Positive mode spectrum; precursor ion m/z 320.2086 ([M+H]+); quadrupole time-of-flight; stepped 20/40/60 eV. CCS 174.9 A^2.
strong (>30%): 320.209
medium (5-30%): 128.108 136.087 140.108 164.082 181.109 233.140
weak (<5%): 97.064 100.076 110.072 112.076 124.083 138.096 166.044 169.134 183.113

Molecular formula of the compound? C16H25N5O2. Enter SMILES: Cc1nnc2n1CC(C(=O)NCC1(N3CCOCC3)CC1)CC2.
